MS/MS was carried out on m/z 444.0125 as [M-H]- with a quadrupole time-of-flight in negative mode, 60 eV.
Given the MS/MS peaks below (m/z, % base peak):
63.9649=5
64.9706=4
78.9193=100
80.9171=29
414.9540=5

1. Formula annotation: C17H20BrNO6S
2. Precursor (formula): C17H19BrNO6S-
3. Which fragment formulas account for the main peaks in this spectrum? 78.9193 Br-; 64.9706 HO2S-
4. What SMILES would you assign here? COc1ccc(CNS(=O)(=O)c2cc(OC)c(OC)cc2Br)cc1OC
